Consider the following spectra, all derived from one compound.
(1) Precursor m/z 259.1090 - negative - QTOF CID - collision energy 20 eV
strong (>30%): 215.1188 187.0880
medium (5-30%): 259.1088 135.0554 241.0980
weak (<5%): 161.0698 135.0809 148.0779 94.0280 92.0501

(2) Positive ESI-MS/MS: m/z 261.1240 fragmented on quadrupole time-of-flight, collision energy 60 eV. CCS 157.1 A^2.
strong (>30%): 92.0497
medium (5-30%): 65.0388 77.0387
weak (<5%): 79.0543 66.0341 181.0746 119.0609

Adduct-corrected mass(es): 260.1163 from 259.1090 as [M-H]-; 260.1167 from 261.1240 as [M+H]+.
Formula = C14H16N2O3
Fragments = from the [M+H]+ precursor, 92.0497 C6H6N+, 79.0543 C6H7+, 77.0387 C6H5+, 65.0388 C5H5+
Name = (1RS,1'RS&,2RS,2'RS&)-2'-(4-methylpyridine-2-amido)-[1,1'-bi(cyclopropane)]-2-carboxylic acid
Smiles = Cc1ccnc(C(=O)NC2CC2C2CC2C(=O)O)c1
